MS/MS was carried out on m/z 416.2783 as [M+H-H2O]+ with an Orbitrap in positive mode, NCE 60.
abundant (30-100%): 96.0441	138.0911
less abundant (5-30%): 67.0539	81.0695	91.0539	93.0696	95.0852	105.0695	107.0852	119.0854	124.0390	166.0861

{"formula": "C25H39NO5", "class": "Aspochalasins", "groups": "lactam, ketone, alcohol, methoxy", "smiles": "COC1CC(=O)C23C(=O)NC(CC(C)C)C2C(C)C(C)=CC3C=C(C)CCC(O)C1O", "name": "Flavichalasine F"}
